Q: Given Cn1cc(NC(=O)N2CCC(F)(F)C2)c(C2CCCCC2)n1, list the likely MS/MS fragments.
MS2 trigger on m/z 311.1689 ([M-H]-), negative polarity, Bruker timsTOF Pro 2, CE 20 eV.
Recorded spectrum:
above 30% of base peak: 291.163 [C15H20FN4O-],311.170 [C15H21F2N4O-] | 5-30%: 204.115 [C11H14N3O-] | below 5%: 86.041 [C4H5FN-],271.156 [C15H19N4O-]
CCS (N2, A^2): 178.7
